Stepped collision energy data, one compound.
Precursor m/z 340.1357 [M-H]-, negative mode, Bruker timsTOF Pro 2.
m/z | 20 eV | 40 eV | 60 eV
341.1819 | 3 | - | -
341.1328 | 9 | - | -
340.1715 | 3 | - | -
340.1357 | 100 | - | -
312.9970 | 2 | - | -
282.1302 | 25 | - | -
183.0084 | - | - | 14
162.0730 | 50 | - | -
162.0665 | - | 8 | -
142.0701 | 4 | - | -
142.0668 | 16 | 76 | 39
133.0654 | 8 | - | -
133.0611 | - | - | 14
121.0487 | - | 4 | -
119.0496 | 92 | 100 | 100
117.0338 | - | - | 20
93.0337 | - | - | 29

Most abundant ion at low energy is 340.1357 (C17H20F2NO4-); at high energy it is 119.0496 (C8H7O-).
{"formula": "C17H21F2NO4", "name": "2-(4-{1-[(4,4-difluorocyclohexyl)formamido]ethyl}phenoxy)acetic acid", "smiles": "CC(NC(=O)C1CCC(F)(F)CC1)c1ccc(OCC(=O)O)cc1"}
